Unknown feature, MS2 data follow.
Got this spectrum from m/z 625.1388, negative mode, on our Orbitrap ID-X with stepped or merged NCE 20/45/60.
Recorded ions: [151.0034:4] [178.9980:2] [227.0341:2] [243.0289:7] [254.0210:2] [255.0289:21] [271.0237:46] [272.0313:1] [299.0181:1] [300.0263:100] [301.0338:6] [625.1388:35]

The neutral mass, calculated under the [M-H]- assumption, is 625.1388 + 1.0073 = 626.1461 Da.
Candidates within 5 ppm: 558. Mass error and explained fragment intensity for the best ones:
C25H20F6N8O5 0.0 ppm, 100%
C26H27N8O7PS 0.0 ppm, 100%
C29H24F2N4O10 0.0 ppm, 100%
C31H21F3N8O2S +0.1 ppm, 100%
C27H30O17 -3.6 ppm, 100%
Result: C27H30O17 (-3.6 ppm, RDBE 13). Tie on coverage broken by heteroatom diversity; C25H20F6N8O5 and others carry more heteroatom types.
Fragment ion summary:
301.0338 C15H9O7-, loss of C12H20O10
300.0263 C15H8O7-, loss of C12H21O10
271.0237 C14H7O6-, loss of C13H22O11
255.0289 C14H7O5-, loss of C13H22O12
151.0034 C7H3O4-, loss of C20H26O13; flavonoid A-ring RDA ion (1,3A-)
Identification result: Baimaside (C27H30O17) with SMILES O1C(CO)C(O)C(O)C(OC2OC(CO)C(O)C(O)C2O)C1Oc1c(-c2ccc(O)c(O)c2)oc2cc(O)cc(O)c2c1=O.
Natural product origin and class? Shikimates and Phenylpropanoids / Flavonoids / Flavonols
